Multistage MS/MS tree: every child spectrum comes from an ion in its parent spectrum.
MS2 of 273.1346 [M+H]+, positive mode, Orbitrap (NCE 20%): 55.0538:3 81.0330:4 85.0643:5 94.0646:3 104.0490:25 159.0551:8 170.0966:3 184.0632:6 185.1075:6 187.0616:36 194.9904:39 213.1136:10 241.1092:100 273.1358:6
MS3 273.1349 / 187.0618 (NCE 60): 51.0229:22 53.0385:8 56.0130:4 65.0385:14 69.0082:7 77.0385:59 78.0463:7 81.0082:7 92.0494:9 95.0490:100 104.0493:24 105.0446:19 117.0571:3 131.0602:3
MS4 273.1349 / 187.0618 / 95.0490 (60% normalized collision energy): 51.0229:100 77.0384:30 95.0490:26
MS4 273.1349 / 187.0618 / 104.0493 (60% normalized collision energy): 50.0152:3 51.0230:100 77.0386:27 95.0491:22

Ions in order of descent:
C14H17N4O2+, minus C5H10O gives C9H7N4O+, minus C3N4 gives C6H7O+
Formula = C14H16N4O2
Smiles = c1ccccc1-n1cc(NC(=O)C(OC)C2CC2)nn1
